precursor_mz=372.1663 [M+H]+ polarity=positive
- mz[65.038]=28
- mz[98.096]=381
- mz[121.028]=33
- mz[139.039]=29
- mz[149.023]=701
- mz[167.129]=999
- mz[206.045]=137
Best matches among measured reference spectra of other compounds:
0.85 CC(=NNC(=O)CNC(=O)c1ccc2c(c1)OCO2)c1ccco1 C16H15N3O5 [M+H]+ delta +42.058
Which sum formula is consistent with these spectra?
C18H21N5O4
Molecular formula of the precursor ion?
C18H22N5O4+
Which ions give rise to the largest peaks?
206.045 C10H8NO4+, 167.129 C8H15N4+, 149.023 C8H5O3+, 121.028 C7H5O2+, 98.096 C6H12N+
Structural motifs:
amide, benzene ring, piperidine
Resolved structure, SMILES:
O=C(NCC(=O)N1CCC(Cn2ccnn2)CC1)c1ccc2c(c1)OCO2
Which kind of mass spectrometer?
Orbitrap ID-X
Collision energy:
NCE 15/20/60 merged
